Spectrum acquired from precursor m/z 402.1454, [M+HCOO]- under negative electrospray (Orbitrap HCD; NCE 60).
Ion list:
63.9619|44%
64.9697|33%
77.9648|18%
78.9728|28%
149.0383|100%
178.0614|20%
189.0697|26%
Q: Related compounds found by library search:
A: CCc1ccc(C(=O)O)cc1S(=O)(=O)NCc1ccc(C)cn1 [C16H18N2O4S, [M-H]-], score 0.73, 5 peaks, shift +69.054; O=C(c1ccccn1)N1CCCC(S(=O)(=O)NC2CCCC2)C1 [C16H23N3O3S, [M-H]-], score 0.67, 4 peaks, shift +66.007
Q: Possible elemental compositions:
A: C19H23ClF3N (+0.2 ppm), C14H23N5O4S (+0.3 ppm), C12H25FN3O6P (+2.0 ppm), C16H25Cl2N5 (-4.2 ppm); 36 CHNOPSFCl formulas within 5 ppm
Q: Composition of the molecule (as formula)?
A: C14H23N5O4S
Q: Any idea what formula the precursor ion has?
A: C15H24N5O6S-
Q: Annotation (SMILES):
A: Cn1c(N2CCC(NS(=O)(=O)N3CCCC3)C2)cc(=O)n(C)c1=O
